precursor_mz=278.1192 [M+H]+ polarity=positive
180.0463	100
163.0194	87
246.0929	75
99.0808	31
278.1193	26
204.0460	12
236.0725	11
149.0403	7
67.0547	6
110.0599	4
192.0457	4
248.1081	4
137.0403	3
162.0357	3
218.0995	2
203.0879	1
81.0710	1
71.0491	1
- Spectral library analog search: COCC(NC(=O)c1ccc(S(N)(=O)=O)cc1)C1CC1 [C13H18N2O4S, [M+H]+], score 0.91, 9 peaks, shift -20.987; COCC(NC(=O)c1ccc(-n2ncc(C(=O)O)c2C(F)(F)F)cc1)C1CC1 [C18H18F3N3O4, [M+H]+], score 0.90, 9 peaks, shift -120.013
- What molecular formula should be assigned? C15H16FNO3
- Name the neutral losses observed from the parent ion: CH4O (methanol) to 246.0929
- What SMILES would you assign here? COCC(NC(=O)c1cc2cc(F)ccc2o1)C1CC1
- Instrument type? Bruker timsTOF Pro 2
- Collision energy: 20 eV
- Collision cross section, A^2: 161.4
